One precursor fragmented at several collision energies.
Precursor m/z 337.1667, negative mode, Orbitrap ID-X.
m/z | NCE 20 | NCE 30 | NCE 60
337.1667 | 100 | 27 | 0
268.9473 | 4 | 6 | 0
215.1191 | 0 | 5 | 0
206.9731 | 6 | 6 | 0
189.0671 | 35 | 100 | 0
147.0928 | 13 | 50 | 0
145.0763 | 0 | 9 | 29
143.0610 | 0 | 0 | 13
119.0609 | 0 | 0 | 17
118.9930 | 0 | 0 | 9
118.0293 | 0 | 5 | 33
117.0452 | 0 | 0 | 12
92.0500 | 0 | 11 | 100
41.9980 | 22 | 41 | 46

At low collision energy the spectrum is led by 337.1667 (C19H21N4O2-); at high energy, 92.0500 (C6H6N-) takes over.
- Which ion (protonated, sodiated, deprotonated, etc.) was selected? [M-H]-
- Which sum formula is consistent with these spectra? C19H22N4O2
- Translate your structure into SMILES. c1cc(C(=O)NCC)ccc1NC(=O)N1CCCC1c1cccnc1
